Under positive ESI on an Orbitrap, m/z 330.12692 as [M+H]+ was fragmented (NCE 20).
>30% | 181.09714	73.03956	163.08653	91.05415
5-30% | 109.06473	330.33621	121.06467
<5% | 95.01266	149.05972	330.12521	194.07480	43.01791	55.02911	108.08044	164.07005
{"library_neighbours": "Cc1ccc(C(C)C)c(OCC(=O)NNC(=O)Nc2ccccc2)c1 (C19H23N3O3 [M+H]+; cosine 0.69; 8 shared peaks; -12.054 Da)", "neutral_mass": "329.1198", "candidate_formulas": "C17H19N3O2S (-0.5 ppm), C15H21FNO4P (+1.3 ppm), C12H22F2NO5P (-2.2 ppm), C10H16FN9OS (+4.2 ppm); 26 CHNOPSFCl formulas within 5 ppm", "formula": "C17H19N3O2S", "groups": "amide; benzene ring", "smiles": "Cc1cccc(OCC(=O)NNC(=S)NCc2ccccc2)c1"}
